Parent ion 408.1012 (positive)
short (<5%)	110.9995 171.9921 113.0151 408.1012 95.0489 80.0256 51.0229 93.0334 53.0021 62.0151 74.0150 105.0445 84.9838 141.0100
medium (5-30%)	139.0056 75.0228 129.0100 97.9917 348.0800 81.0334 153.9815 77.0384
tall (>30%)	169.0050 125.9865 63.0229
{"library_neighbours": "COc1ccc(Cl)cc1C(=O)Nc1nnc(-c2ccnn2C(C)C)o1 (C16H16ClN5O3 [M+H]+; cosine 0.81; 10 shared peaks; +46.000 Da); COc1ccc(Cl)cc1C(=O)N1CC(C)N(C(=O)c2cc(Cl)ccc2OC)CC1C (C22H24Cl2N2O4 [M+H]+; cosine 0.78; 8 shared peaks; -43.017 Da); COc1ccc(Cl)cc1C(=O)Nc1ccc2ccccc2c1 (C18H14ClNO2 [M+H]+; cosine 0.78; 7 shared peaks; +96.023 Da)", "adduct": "[M+H]+", "formula": "C20H19ClFNO5", "smiles": "COC(=O)C1CC(Oc2ccccc2F)CN1C(=O)c1cc(Cl)ccc1OC", "instrument": "Orbitrap ID-X, MSn scans merged into one pseudo-MS2", "collision_energy": "merged NCE 20/30/40/60"}
